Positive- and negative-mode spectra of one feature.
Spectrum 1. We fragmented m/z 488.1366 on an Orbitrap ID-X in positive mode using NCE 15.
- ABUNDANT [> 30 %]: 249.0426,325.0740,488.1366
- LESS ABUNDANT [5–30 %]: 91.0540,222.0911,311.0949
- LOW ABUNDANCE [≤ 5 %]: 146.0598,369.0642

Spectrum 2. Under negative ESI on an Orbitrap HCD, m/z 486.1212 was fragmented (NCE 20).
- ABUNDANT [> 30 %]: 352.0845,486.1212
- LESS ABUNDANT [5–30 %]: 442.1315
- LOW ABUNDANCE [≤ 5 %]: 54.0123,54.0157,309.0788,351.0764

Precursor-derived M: 487.1293 from 488.1366 as [M+H]+, 487.1285 from 486.1212 as [M-H]-.
Q: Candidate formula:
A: C27H22ClN3O4
Q: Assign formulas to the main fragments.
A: from the [M-H]- precursor, 442.1315 C26H21ClN3O2-, 352.0845 C19H15ClN3O2-
Q: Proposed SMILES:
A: Cn1nc(C(=O)N(Cc2ccccc2)Cc2ccc(C(=O)O)cc2)c2c1-c1cc(Cl)ccc1OC2
Q: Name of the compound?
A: Nidufexor
